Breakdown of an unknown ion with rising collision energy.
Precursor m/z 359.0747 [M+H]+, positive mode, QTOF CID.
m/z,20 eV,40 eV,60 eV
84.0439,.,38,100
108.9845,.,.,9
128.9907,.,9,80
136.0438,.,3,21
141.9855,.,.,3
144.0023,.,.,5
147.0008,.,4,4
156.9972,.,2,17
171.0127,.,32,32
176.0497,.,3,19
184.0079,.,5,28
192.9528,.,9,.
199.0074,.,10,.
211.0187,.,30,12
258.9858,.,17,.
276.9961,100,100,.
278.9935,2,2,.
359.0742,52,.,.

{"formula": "C14H16ClFN4O2S", "smiles": "O=S(=O)(Nc1ncn(C2CCCCC2)n1)c1cc(F)cc(Cl)c1", "name": "3-chloro-N-(1-cyclohexyl-1H-1,2,4-triazol-3-yl)-5-fluorobenzene-1-sulfonamide"}
